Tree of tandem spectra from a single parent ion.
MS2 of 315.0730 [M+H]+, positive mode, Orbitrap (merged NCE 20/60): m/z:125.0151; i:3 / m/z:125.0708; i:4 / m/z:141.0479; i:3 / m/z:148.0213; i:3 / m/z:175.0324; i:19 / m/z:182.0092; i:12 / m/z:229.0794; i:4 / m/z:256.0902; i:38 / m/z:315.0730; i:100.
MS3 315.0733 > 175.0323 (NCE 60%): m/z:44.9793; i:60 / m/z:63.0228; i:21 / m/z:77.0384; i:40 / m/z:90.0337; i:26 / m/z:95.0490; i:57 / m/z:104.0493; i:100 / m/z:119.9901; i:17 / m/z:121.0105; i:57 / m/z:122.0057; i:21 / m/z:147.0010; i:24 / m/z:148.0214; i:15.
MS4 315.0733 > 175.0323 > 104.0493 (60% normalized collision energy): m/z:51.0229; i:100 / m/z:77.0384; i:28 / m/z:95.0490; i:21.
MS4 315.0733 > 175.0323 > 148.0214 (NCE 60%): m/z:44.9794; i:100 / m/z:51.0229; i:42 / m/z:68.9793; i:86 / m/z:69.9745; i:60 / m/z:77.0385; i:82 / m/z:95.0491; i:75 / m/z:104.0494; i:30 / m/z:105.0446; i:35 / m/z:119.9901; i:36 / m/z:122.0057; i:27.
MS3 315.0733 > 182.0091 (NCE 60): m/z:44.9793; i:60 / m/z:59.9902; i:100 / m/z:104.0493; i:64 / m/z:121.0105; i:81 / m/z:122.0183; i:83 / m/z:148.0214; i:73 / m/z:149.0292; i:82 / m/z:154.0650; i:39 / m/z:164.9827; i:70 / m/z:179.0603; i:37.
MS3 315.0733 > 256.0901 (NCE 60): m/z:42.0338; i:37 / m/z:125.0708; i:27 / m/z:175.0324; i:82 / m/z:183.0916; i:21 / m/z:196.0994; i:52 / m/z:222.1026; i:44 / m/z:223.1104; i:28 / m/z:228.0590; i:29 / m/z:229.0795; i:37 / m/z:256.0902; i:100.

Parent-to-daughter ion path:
C15H15N4S2+ -(C6H8N2S)-> C9H7N2S+ -(CHN)-> C8H6NS+
C15H15N4S2+ -(CHNS)-> C14H14N3S+
Q: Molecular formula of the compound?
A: C15H14N4S2
Q: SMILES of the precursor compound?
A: Cc1cc(C)nc(Sc2ncnc3sc4c(c23)CCC4)n1
